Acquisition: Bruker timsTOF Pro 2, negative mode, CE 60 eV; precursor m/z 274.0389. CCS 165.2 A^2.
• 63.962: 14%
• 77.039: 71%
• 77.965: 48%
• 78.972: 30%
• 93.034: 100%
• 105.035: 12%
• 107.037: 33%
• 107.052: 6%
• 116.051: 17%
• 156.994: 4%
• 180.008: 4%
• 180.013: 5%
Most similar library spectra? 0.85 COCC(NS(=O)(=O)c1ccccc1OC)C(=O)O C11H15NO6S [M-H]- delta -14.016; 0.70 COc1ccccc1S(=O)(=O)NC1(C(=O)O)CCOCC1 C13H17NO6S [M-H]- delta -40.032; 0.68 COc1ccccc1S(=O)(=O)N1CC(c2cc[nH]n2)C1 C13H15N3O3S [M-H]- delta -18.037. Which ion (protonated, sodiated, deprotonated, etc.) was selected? [M-H]-. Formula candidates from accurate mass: C10H13NO6S (-0.7 ppm), C11H9N5O2S (-5.5 ppm), C6H15ClFN5S2 (+7.4 ppm); 38 CHNOPSFCl formulas within 10 ppm. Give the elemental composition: C10H13NO6S. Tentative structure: COc1ccccc1S(=O)(=O)NC(CO)C(=O)O. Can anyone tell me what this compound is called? (2R)-3-hydroxy-2-(2-methoxybenzenesulfonamido)propanoic acid.
